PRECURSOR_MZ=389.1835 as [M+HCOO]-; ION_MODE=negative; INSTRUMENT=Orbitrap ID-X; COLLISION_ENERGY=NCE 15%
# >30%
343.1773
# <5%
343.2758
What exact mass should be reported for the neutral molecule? 344.1848
Formulas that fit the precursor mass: C11H30ClN6O2P (-1.0 ppm), C18H24N4O3 (+1.3 ppm), C12H30Cl2N6O (-1.5 ppm), C15H25FN4O4 (-2.0 ppm); 20 CHNOPSFCl formulas within 5 ppm
Which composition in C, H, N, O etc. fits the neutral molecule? C18H24N4O3
Which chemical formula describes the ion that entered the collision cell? C19H25N4O5-
Major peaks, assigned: 343.1773 C18H23N4O3-
Structure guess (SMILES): CN1CCC(CCNC(=O)c2ccc3c(c2)NC(=O)CNC3=O)CC1
